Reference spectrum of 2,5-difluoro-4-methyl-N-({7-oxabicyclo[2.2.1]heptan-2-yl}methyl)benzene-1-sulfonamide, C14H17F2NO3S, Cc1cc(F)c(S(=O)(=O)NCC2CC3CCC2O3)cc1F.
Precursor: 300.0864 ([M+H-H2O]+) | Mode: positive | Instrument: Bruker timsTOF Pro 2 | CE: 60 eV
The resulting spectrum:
**S > 30 %** 101.0204 107.0300 127.0360 [C7H5F2+]
**M 5–30 %** 77.0390 [C6H5+] 81.0146 91.0551 95.0292 [C6H4F+] 109.0110 115.0360 [C6H5F2+] 148.0220 162.0374
**W ≤ 5 %** 79.0551
